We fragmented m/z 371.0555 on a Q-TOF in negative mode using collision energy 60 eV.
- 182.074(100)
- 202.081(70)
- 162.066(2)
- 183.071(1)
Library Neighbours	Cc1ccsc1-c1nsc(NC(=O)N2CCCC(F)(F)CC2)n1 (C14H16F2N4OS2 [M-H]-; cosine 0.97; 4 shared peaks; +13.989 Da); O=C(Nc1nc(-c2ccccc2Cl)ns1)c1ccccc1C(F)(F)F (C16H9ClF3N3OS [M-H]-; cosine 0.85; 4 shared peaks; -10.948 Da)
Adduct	[M-H]-
Candidate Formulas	C15H21Cl2F2O2P (+0.9 ppm), C15H15ClF2N4OS (+1.2 ppm), C16H16ClF2N2O2P (+5.9 ppm), C17H13ClF4N2O (-6.7 ppm); 174 CHNOPSFCl formulas within 10 ppm
Formula	C15H15ClF2N4OS
Groups	urea; benzene ring; aryl chloride
Smiles	O=C(Nc1nc(-c2ccccc2Cl)ns1)N1CCCC(F)(F)CC1
